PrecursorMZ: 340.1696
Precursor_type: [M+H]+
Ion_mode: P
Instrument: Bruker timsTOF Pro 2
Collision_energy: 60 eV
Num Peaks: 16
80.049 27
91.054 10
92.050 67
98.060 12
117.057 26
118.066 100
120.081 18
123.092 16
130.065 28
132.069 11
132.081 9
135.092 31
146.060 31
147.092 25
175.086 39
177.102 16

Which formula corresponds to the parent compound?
C16H25N3O3S
What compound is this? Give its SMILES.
CN1C(=O)CC(CNS(=O)(=O)CC(C)(C)C)C1c1cccnc1
